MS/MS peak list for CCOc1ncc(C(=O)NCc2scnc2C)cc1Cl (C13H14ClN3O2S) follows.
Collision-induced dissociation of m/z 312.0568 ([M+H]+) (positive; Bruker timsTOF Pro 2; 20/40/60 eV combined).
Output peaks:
peak_mz | rel_int
---: | ---:
312.0575 | 1.00
155.9853 | 0.79
112.0220 | 0.45
284.0257 | 0.30
127.9903 | 0.27
72.9839 | 0.21
100.0218 | 0.18
184.0168 | 0.14
95.0605 | 0.09
85.0106 | 0.08
CCS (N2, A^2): 180.2
